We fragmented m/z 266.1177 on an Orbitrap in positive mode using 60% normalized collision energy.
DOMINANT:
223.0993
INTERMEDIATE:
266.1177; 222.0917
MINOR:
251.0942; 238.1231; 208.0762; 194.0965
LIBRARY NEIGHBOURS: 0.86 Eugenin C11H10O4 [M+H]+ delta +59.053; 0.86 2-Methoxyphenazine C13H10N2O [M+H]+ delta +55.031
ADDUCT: [M+H]+
CANDIDATE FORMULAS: C17H15NO2 (+0.5 ppm), C9H19N3O4S (+3.0 ppm), C12H16ClN5 (+3.8 ppm); 11 CHNOPSFCl formulas within 5 ppm
FORMULA: C17H15NO2
FRAGMENTS: 223.0993 C15H13NO+; 222.0917 C15H12NO+
SMILES: COc1ccc2c(-c3ccc(O)c(C)c3)ccnc2c1
